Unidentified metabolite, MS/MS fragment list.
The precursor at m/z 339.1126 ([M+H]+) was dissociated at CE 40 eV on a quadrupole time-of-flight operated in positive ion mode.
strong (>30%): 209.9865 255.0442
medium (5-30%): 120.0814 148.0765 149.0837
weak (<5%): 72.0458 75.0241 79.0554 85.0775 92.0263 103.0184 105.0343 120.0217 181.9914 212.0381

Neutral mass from [M+H]+: 339.1126 - 1.0073 = 338.1053 Da.
Accurate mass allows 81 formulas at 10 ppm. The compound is C14H18N4O4S (+1.3 ppm, 8 rings plus double bonds).
Diagnostic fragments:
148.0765 C9H10NO+, loss of C5H9N3O3S
120.0814 C8H10N+, loss of C6H9N3O4S
120.0217 C2H6N3OS+, loss of C12H13NO3
105.0343 C7H5O+, loss of C7H14N4O3S; benzoyl
103.0184 C7H3O+, loss of C7H16N4O3S
Fragment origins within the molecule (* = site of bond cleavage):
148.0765 *c1ccc(C(=O)N(C)C)cc1
105.0343 *C(=O)c1ccc(*)cc1
103.0184 *C(=O)c1ccc(*)cc1
Best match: c1cc(C(=O)N(C)C)ccc1S(=O)(=O)Nc1nnc(CCC)o1 [C14H18N4O4S]
